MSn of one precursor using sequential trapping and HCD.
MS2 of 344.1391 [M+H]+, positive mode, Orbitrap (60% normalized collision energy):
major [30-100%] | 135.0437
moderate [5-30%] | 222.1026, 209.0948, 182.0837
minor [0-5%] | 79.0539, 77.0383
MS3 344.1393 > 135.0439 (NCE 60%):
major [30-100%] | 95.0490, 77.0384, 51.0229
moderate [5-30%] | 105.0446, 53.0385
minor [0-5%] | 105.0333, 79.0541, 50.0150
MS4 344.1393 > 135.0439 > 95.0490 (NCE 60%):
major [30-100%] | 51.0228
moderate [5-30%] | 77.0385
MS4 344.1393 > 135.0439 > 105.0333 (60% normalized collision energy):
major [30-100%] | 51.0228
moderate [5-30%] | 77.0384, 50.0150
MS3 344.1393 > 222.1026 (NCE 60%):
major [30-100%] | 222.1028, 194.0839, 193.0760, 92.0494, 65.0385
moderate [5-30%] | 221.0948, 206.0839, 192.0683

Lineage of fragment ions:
C21H18N3O2+ -(C13H11N3)-> C8H7O2+ -(C2O)-> C6H7O+
C21H18N3O2+ -(C13H11N3)-> C8H7O2+ -(CH2O)-> C7H5O+
C21H18N3O2+ -(C7H6O2)-> C14H12N3+
{"formula": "C21H17N3O2", "smiles": "c1cc(NCc2ccc3c(c2)OCO3)cc(-c2nc3ccccc3[nH]2)c1"}
